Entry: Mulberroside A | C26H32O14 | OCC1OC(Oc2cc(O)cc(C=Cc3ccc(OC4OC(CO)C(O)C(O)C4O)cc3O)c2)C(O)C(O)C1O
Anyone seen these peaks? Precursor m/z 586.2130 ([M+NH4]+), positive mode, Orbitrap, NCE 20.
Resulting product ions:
85.0280[6] [C4H5O2+] 145.0490[7] [C6H9O4+] 227.0702[9] [C14H11O3+] 245.0810[100] [C14H13O4+] 407.1338[8] [C20H23O9+]
